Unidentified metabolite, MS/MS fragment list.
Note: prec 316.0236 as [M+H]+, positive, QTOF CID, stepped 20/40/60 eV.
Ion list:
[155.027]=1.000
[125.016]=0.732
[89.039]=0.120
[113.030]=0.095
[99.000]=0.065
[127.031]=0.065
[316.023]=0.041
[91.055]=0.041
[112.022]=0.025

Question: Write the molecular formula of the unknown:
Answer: C13H14ClNO2S2
Question: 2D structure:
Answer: COc1ccc(Cl)cc1CS(=O)Cc1csc(C)n1
